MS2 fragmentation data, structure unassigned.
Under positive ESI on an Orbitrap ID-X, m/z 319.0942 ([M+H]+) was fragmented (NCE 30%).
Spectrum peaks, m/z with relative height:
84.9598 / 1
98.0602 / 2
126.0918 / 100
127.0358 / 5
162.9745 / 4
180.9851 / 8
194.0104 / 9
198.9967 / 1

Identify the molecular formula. C16H18N2OS2. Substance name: 3-oxo-3-(1-pyrrolidinyl)propyl 4-phenyl-1,3-thiazol-2-yl sulfide. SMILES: O=C(CCSc1nc(-c2ccccc2)cs1)N1CCCC1.
